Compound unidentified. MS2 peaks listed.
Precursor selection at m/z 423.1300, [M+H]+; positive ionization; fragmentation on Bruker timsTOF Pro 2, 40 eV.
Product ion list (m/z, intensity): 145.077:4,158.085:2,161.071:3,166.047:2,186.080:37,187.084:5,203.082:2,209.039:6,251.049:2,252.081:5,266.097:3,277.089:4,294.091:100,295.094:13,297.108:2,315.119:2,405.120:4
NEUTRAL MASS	422.1224
PRECURSOR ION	C19H21F2N4O3S+
FRAGMENTS	405.120 C19H19F2N4O2S+; 294.091 C13H16N3O3S+
NEUTRAL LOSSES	H2O (water) to 405.120
FORMULA	C19H20F2N4O3S
RDBE	11
GROUPS	amide, sulfonamide, benzene ring, imidazole, aryl fluoride
SMILES	CN(C)S(=O)(=O)c1ccc2c(c1)nc(CCC(=O)Nc1ccc(F)c(F)c1)n2C
NAME	N-(3,4-difluorophenyl)-3-[5-(dimethylsulfamoyl)-1-methyl-1H-1,3-benzodiazol-2-yl]propanamide
